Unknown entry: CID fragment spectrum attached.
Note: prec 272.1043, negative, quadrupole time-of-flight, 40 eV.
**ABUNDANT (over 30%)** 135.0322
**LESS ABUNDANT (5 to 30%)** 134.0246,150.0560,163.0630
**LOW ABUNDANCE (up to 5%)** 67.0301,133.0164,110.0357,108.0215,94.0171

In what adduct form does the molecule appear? [M-H]-
Uncharged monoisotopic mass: 273.1113
Write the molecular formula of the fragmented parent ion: C14H14N3O3-
Dominant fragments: 163.0630 C9H9NO2-, 150.0560 C8H8NO2-, 67.0301 C3H3N2-
Fragment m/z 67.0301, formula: C3H3N2-
Which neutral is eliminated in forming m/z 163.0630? C5H5N2O
Neutral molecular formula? C14H15N3O3
Hydrogen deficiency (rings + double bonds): 9
Functional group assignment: amide; methoxy; benzene ring; pyrazole
Proposed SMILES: COc1ccc2c(c1)C(NC(=O)c1cn[nH]c1)CCO2
Compound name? N-[(4S)-6-methoxy-3,4-dihydro-2H-1-benzopyran-4-yl]-1H-pyrazole-4-carboxamide
